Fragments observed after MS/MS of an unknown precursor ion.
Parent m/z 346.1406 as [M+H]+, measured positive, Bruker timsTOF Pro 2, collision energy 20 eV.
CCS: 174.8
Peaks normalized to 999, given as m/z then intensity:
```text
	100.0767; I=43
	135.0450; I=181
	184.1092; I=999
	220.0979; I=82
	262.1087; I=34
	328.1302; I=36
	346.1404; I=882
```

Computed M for [M+H]+: 346.1406 - 1.0073 = 345.1333
Accurate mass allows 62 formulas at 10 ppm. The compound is C17H19N3O5 (+2.5 ppm, 10 rings plus double bonds).
So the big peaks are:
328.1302 C17H18N3O4+, loss of water (H2O)
262.1087 C14H16NO4+, loss of C3H4N2O
220.0979 C12H14NO3+, loss of C5H6N2O2
184.1092 C8H14N3O2+, loss of C9H6O3
135.0450 C8H7O2+, loss of C9H13N3O3; methylenedioxybenzyl or methoxybenzoyl
100.0767 C5H10NO+, loss of C12H10N2O4; methylene-morpholinium
Observed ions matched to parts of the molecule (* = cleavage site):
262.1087 *C1CN(C(=O)Cc2ccc3c(c2)OCO3)CC(C)O1
220.0979 *C(C)CN(*)C(=O)Cc1ccc2c(c1)OCO2
184.1092 *N1CC(C)OC(c2nnc(C)o2)C1
135.0450 *Cc1ccc2c(c1)OCO2
With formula C17H19N3O5, the structure that explains the spectrum is Cc1nnc(C2CN(C(=O)Cc3ccc4c(c3)OCO4)CC(C)O2)o1.
